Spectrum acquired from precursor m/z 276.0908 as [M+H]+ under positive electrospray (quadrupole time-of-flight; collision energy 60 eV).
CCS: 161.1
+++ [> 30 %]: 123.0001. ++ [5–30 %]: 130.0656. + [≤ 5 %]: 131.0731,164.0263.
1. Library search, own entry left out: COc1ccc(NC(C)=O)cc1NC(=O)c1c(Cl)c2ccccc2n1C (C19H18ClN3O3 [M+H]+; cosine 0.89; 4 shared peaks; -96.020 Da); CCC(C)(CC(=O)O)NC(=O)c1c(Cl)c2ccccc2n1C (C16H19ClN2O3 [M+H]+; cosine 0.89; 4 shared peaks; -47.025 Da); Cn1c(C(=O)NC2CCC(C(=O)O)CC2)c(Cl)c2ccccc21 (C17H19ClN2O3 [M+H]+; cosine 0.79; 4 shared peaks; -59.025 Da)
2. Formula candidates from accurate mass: C8H18FNO6S (-1.3 ppm), C14H14ClN3O (+3.6 ppm), C10H20Cl2FNO2 (-7.2 ppm); 30 CHNOPSFCl formulas within 10 ppm
3. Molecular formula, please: C14H14ClN3O
4. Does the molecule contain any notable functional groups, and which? amide, nitrile, benzene ring, indole, aryl chloride
5. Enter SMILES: CC(CC#N)NC(=O)c1c(Cl)c2ccccc2n1C
